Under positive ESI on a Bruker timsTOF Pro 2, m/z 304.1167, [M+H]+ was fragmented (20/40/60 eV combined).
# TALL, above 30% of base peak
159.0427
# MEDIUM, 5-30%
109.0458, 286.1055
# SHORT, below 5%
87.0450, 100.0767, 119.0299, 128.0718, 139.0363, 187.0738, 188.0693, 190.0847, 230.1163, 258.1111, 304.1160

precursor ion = C14H17F3NO3+
neutral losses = H2O (water) to 286.1055
formula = C14H16F3NO3
groups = carboxylic acid, amide, benzene ring, trifluoromethyl
smiles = CN(Cc1cccc(C(F)(F)F)c1)C(=O)C(C)(C)C(=O)O
